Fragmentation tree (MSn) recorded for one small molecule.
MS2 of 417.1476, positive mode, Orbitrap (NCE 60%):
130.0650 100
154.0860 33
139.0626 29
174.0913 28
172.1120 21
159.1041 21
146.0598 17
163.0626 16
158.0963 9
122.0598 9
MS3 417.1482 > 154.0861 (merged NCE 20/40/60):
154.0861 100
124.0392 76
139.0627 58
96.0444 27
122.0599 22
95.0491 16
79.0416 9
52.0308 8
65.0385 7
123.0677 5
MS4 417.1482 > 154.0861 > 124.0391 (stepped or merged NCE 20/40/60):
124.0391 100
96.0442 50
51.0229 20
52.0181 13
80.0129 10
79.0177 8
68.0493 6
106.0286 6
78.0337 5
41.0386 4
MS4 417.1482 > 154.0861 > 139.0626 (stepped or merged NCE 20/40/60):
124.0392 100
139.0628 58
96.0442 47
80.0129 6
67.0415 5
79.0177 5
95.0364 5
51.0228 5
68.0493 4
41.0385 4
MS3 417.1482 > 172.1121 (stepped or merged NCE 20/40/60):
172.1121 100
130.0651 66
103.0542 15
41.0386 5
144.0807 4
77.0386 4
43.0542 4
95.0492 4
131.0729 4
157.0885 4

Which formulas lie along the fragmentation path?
C21H25N2O5S+ -(C13H13NO3S)-> C8H12NO2+ -(C2H6)-> C6H6NO2+
C21H25N2O5S+ -(C13H13NO3S)-> C8H12NO2+ -(CH3)-> C7H9NO2+
Q: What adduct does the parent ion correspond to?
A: [M+H]+
Q: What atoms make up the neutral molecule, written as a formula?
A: C21H24N2O5S
Q: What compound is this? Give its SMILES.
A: CCCn1cc(S(=O)(=O)CC(=O)Nc2ccc(OC)cc2OC)c2ccccc21
